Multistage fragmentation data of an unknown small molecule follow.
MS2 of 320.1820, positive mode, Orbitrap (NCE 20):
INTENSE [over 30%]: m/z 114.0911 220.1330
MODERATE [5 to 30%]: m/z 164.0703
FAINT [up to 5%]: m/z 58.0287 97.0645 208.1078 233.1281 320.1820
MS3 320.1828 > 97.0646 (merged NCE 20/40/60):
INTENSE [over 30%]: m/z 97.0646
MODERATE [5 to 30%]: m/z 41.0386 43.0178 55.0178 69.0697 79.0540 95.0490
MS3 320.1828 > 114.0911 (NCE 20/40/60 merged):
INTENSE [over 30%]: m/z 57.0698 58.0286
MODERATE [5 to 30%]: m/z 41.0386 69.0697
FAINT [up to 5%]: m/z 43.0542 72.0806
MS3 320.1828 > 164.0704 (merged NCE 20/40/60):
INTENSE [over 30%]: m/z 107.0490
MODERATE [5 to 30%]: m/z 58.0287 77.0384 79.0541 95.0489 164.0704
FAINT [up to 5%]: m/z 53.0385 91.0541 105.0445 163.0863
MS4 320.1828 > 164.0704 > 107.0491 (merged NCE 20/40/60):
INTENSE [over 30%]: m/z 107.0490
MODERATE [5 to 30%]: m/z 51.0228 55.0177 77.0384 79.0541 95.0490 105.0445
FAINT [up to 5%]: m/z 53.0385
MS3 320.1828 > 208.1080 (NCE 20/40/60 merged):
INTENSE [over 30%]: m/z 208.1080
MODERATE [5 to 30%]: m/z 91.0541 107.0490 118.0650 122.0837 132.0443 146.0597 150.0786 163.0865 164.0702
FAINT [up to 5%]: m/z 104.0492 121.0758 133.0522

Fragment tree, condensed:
C14H22N7O2+ -(C8H13N7O)-> C6H9O+
C14H22N7O2+ -(C8H10N6O)-> C6H12NO+
C14H22N7O2+ -(C5H12N6)-> C9H10NO2+ -(C2H3NO)-> C7H7O+
1. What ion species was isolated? [M+H]+
2. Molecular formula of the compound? C14H21N7O2
3. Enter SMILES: CC(C)(C)NC(=O)COc1ccc(CNn2nnnc2N)cc1
